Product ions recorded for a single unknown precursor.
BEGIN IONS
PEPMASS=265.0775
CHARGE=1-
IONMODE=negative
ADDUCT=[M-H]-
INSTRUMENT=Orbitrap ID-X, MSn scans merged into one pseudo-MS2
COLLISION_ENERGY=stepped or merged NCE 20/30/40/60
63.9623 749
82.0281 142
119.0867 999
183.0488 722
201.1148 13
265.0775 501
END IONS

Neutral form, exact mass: 266.0837
Annotate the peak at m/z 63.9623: O2S-
What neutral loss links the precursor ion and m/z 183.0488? C2H2N4
Elemental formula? C11H14N4O2S
Rings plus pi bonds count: 7
What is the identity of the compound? 2,4,6-trimethyl-N-(1H-1,2,4-triazol-3-yl)benzene-1-sulfonamide
SMILES: Cc1cc(C)c(S(=O)(=O)Nc2ncn[nH]2)c(C)c1
